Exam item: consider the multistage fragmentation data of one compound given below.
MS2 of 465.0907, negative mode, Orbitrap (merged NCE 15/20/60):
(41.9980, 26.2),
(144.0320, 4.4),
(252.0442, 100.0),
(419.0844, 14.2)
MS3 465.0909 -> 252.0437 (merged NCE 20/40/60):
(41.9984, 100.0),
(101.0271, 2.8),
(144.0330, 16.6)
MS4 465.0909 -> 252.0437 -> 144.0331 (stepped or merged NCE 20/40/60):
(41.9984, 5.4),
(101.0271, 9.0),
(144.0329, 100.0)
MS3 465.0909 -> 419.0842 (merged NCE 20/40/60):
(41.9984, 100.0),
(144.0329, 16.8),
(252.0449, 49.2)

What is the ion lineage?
C19H21N4O6S2- -(C9H11NO3S)-> C10H10N3O3S- -(C2H6NO2S)-> C8H4N2O-
C19H21N4O6S2- -(CH2O2)-> C18H19N4O4S2-
Question: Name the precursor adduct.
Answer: [M+HCOO]-
Question: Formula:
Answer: C18H20N4O4S2
Question: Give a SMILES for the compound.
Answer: CCC(NC(=O)c1nnc(-c2ccc(S(=O)(=O)N(C)C)cc2)o1)c1cccs1
Question: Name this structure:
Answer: 5-[4-(DIMETHYLSULFAMOYL)PHENYL]-N-[1-(THIOPHEN-2-YL)PROPYL]-1,3,4-OXADIAZOLE-2-CARBOXAMIDE
